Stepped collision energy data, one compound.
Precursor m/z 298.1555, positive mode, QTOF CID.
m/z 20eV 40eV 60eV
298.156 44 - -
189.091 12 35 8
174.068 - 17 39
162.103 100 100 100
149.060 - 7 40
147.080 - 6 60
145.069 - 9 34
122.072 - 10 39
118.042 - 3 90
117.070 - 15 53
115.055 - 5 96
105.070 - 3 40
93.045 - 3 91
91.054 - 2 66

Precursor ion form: [M+H]+
Which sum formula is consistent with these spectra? C17H19N3O2
Assigned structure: Cc1ccnc(N2CCCC2c2ccc3c(c2)OCCO3)n1
What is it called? 2-[2-(2,3-dihydro-1,4-benzodioxin-6-yl)pyrrolidin-1-yl]-4-methylpyrimidine
